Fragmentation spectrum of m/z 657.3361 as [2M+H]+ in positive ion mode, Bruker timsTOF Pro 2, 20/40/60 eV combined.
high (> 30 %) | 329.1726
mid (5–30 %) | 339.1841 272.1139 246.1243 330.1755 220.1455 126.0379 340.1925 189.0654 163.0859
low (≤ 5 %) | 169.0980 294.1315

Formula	C16H20N6O2
Fragments	329.1726 C16H21N6O2+; 272.1139 C13H14N5O2+; 246.1243 C13H16N3O2+; 220.1455 C12H18N3O+; 189.0654 C10H9N2O2+; 169.0980 C8H13N2O2+; 163.0859 C9H11N2O+
Rdbe	10
Smiles	Cn1ccnc1C1C(C(=O)Nc2cn[nH]c2)CCC(=O)N1C1CC1
